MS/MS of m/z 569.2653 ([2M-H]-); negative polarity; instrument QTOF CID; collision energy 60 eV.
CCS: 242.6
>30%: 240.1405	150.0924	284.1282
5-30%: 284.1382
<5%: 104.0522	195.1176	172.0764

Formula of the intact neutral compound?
C17H19NO3
Assigned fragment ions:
284.1282 C17H18NO3-, 240.1405 C16H18NO-, 150.0924 C9H12NO-
Key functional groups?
carboxylic acid, amide, benzene ring
Structure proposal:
O=C(O)c1cccc(CNC(=O)C2C3C4CCC(C4)C23)c1
